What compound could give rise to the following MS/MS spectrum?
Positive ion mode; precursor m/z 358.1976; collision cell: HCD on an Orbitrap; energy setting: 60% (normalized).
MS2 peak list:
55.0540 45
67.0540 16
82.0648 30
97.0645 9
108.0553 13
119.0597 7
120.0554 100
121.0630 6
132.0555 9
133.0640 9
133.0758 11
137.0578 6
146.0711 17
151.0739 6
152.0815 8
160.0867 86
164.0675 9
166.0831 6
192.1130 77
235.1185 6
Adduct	[M+H]+
Formula	C17H23N7O2
Smiles	COC1CC(CNC(=O)c2cn(CC3CC3)nn2)N(c2ccncn2)C1
